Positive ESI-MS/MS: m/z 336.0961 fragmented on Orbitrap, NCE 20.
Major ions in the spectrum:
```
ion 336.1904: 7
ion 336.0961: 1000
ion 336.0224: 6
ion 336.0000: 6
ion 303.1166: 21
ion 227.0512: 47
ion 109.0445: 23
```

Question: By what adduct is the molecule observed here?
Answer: [M+H]+
Question: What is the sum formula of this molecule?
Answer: C19H14FN3S
Question: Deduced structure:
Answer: Cc1cc(-c2cccnc2)c(C#N)c(SCc2cccc(F)c2)n1
